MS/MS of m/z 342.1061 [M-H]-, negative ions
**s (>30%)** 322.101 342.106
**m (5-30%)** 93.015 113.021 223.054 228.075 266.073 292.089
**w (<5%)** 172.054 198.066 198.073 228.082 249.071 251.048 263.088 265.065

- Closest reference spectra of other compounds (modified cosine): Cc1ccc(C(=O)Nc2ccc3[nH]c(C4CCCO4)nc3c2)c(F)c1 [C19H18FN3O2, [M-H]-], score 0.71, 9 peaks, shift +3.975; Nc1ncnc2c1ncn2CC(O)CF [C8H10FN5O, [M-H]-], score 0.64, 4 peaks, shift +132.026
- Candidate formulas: C18H15F2N3O2 (+0.4 ppm), C14H24Cl2FNO3 (+4.8 ppm), C18H18FN3OS (-6.1 ppm); 70 CHNOPSFCl formulas within 10 ppm
- Candidate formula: C18H15F2N3O2
- Connectivity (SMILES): O=C(Nc1ccc2[nH]c(C3CCCO3)nc2c1)c1c(F)cccc1F
- MS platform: Bruker timsTOF Pro 2
- CE: 20/40/60 eV combined
- CCS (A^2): 178.7
